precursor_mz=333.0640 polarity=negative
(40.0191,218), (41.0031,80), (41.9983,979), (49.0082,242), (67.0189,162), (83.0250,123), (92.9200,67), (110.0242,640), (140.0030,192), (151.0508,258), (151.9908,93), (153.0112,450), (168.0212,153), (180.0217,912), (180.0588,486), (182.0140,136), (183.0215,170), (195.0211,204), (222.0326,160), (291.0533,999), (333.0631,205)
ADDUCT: [M-H]-
FORMULA: C16H15ClN2O4
FRAGMENTS: 291.0533 C14H12ClN2O3-, 180.0588 C10H11ClN-, 180.0217 C9H7ClNO-, 153.0112 C8H6ClO-, 151.0508 C7H7N2O2-, 110.0242 C5H4NO2-, 49.0082 C4H-, 41.9983 CNO-
DIAGNOSTIC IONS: 41.9983 = cyanate
RDBE: 10
SMILES: O=C(NCCN1Cc2cc(Cl)ccc2OCC1=O)c1ccoc1
INSTRUMENT: Orbitrap ID-X, MSn scans merged into one pseudo-MS2
COLLISION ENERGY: merged NCE 20/30/40/60
